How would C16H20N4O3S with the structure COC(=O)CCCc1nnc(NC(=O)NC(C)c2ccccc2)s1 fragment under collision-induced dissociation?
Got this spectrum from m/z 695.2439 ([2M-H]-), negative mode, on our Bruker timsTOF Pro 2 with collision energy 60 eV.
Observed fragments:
mz,intensity,formula
200.050,100,C7H10N3O2S-
72.987,9,
Ion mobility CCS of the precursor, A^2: 273.1
